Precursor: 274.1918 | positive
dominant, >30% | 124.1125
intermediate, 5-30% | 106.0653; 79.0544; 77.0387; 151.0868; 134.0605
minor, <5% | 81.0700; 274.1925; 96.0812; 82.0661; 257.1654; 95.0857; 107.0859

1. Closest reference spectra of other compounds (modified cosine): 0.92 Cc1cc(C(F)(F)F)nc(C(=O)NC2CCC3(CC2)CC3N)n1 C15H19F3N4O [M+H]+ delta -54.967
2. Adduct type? [M+H]+
3. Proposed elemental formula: C16H23N3O
4. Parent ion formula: C16H24N3O+
5. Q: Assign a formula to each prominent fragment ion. 151.0868 C8H11N2O+, 134.0605 C8H8NO+, 124.1125 C8H14N+, 106.0653 C7H8N+, 96.0812 C6H10N+, 81.0700 C6H9+, 79.0544 C6H7+, 77.0387 C6H5+
6. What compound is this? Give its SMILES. Cc1cnc(C(=O)NC2CCC3(CC2)CC3N)cc1C
7. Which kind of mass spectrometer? Bruker timsTOF Pro 2
8. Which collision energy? stepped 20/40/60 eV
9. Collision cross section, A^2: 168.0
